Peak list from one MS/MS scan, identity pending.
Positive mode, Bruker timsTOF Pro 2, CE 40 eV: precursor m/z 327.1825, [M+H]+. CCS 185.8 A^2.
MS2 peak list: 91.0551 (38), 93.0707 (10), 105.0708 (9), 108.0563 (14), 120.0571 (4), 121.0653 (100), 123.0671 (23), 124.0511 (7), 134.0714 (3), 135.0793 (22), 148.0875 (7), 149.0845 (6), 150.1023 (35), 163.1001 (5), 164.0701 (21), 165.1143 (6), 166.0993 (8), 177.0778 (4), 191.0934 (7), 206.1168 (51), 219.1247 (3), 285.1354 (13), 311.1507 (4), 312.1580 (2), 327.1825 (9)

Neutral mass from [M+H]+: 327.1825 - 1.0073 = 326.1752 Da.
32 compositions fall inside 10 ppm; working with C18H22N4O2 (+2.9 ppm; RDBE 10).
MS2 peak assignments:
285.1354 C15H17N4O2+, loss of propene (C3H6)
135.0793 C9H11O+, loss of C9H12N4O
123.0671 C5H7N4+, loss of C13H16O2
121.0653 C8H9O+, loss of C10H14N4O
105.0708 C8H9+, loss of C10H14N4O2
93.0707 C7H9+, loss of C11H14N4O2
91.0551 C7H7+, loss of C11H16N4O2; benzyl/tropylium
Annotated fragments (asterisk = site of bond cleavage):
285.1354 *c1nn(C)cc1-c1noc(CCc2ccccc2OC)n1
135.0793 *CCc1ccccc1OC
121.0653 *Cc1ccccc1OC
105.0708 *CCc1ccccc1*
It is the C18H22N4O2 compound drawn as COc1ccccc1CCc1nc(-c2cn(C)nc2C(C)C)no1.
